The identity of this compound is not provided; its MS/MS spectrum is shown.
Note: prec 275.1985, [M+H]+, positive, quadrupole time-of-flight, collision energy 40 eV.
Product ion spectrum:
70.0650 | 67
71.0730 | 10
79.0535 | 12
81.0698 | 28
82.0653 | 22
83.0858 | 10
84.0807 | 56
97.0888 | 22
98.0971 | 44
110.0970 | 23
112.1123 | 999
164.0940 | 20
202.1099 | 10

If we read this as [M+H]+, the neutral should be 275.1985 - 1.0073 = 274.1912 Da.
6 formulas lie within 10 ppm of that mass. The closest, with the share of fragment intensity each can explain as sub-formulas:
C16H25F3 +1.4 ppm, 4%
C11H23FN6O -1.9 ppm, 98%
C14H22N6 +2.3 ppm, 100%
C13H27ClN4 -4.4 ppm, 99%
C13H26N2O4 +7.2 ppm, 99%
Parsimony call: C14H22N6 (+2.3 ppm, RDBE 7) beats C13H27ClN4, which covers the fragments equally but needs more heteroatom kinds.
Interpreting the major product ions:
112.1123 C7H14N+, loss of C7H9N5
98.0971 C6H12N+, loss of C8H11N5
84.0807 C5H10N+, loss of C9H13N5
70.0650 C4H8N+, loss of C10H15N5; pyrrolinium (proline/pyrrolidine immonium)
Assign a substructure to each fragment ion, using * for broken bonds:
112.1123 *CC1CCC(C)N1C
98.0971 *C1CCC(C)N1C
70.0650 *CC(C)N(*)C
Spectrum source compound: CCn1cnc2c(NCC3CCC(C)N3C)ncnc21, C14H22N6.
